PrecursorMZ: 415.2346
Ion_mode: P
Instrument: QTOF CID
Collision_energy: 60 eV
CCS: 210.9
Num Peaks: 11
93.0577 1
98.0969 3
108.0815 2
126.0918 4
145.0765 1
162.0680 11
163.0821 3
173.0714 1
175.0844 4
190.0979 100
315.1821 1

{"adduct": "[M+H]+", "formula": "C22H30N4O4", "smiles": "Cc1cc(=O)c(-c2noc(C3CCN(C(=O)OC(C)(C)C)C(C)C3)n2)c2n1CCC2"}
